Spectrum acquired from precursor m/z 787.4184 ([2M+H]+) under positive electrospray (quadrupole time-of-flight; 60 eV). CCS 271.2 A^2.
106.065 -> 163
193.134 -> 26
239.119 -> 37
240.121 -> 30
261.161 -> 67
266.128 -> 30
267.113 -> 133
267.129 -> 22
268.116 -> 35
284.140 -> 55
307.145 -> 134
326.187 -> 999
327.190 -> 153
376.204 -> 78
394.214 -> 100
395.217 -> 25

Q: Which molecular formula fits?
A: C23H27N3O3
Q: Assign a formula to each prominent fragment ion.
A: 326.187 C19H24N3O2+; 307.145 C19H19N2O2+; 106.065 C7H8N+
Q: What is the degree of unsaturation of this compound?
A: 12
Q: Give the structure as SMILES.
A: CC(C)NC(=O)Cc1ccc(NC(=O)Cc2ccc(NC(=O)C3CC3)cc2)cc1
